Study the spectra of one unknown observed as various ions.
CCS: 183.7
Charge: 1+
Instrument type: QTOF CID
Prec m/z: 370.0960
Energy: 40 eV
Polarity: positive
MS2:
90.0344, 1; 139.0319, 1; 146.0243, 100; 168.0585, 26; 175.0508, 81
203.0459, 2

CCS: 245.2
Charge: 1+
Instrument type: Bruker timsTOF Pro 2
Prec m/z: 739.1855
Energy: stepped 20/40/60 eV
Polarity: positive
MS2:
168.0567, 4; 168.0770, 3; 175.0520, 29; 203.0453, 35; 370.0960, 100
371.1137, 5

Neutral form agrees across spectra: 369.0887 from 370.0960 as [M+H]+, 369.0891 from 739.1855 as [2M+H]+.
Q: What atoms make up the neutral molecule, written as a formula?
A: C19H16ClN3O3
Q: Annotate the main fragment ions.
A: from the [2M+H]+ precursor, 370.0960 C19H17ClN3O3+, 203.0453 C10H7N2O3+, 168.0567 C9H11ClN+
Q: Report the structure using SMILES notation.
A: c1cc(Cl)c2c(c1)CN(C(=O)Cn1c(=O)[nH]c3ccccc3c1=O)CC2
